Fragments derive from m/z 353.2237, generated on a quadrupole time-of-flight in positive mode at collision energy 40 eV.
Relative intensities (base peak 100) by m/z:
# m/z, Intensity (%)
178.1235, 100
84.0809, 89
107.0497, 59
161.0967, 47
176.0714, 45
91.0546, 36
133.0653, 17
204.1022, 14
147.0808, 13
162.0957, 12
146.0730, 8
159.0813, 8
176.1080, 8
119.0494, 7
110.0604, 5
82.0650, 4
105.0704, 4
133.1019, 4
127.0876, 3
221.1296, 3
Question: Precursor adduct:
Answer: [M+H]+
Question: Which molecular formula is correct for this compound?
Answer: C22H28N2O2
Question: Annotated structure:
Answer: CC(CCc1ccccc1)NC(=O)N1CCC(c2ccc(O)cc2)CC1
